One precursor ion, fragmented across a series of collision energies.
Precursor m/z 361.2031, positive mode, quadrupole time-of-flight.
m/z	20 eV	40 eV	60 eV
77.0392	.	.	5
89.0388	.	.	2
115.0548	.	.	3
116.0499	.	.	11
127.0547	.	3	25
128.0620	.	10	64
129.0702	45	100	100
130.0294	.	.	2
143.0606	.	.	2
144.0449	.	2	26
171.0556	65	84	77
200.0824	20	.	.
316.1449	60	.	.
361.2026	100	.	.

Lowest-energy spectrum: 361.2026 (C22H25N4O+) on top. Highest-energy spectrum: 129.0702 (C10H9+) on top.
Question: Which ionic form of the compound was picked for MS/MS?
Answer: [M+H]+
Question: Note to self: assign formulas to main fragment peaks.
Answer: 316.1449 C20H18N3O+; 200.0824 C11H10N3O+; 171.0556 C10H7N2O+; 129.0702 C10H9+; 128.0620 C10H8+; 127.0547 C10H7+
Question: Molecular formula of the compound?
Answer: C22H24N4O
Question: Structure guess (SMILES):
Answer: CN(C)C1(CNC(=O)c2c[nH]nc2-c2ccccc2)Cc2ccccc2C1
